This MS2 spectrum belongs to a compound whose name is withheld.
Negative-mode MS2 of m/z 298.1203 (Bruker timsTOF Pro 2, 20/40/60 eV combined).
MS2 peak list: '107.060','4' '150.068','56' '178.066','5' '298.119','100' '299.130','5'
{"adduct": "[M-H]-", "formula": "C16H17N3O3", "groups": "amide, benzene ring, pyrazole", "smiles": "O=C(NCc1cccc2c1OCCO2)c1cc(C2CC2)[nH]n1"}
